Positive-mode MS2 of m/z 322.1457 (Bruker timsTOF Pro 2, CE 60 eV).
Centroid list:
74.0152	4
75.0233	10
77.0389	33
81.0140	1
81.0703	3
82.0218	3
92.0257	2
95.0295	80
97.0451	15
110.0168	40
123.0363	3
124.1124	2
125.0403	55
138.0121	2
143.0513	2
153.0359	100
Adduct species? [M+H]+
Which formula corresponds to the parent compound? C17H20FNO4
Translate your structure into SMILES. COc1ccc(C(=O)N2C(C(=O)O)CC3CCCCC32)cc1F
